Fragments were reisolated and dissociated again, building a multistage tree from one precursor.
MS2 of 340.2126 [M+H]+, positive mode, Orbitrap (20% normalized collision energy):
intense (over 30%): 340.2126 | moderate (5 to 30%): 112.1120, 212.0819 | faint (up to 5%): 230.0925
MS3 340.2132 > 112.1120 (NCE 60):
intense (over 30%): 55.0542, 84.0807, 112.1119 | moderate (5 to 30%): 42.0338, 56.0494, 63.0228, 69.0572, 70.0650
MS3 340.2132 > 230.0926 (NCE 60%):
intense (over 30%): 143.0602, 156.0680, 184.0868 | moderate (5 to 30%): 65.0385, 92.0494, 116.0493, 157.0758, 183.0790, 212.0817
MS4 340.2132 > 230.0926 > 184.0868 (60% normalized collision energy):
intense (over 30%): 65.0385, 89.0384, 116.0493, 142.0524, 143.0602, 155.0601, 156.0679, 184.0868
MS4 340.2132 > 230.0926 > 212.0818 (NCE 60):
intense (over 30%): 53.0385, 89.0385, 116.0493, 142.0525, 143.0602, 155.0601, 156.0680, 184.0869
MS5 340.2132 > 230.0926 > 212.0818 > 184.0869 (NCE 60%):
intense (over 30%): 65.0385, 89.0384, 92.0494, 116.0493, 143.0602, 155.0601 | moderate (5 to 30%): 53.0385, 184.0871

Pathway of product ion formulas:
C19H26N5O+ -(C12H12N4O)-> C7H14N+
Formula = C19H25N5O
Smiles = Cc1ccc(Nc2cccc(C(=O)NCC3(C)CCNCC3)c2)nn1
Name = N-[(4-methylpiperidin-4-yl)methyl]-3-[(6-methylpyridazin-3-yl)amino]benzamide
